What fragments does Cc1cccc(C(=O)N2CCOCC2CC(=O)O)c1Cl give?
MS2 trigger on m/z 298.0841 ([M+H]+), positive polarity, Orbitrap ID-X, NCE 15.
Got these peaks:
TALL, > 30 % at m/z 153.0102 [C8H6ClO+].
MEDIUM, 5–30 % at m/z 238.0631 [C12H13ClNO2+], 280.0738 [C14H15ClNO3+], 298.0844 [C14H17ClNO4+].
SHORT, ≤ 5 % at m/z 86.0600 [C4H8NO+].
